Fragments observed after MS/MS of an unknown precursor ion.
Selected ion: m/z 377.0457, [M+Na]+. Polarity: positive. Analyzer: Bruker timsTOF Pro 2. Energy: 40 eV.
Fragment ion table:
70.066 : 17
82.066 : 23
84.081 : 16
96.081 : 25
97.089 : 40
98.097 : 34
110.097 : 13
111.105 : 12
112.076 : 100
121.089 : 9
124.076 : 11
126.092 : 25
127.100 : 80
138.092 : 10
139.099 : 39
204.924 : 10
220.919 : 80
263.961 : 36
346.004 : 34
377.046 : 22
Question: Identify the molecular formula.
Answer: C15H19BrN2O3
Question: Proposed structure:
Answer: COCC1(C(N)=O)CCCN1C(=O)c1cccc(C)c1Br
Question: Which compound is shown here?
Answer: 1-(2-bromo-3-methylbenzoyl)-2-(methoxymethyl)pyrrolidine-2-carboxamide
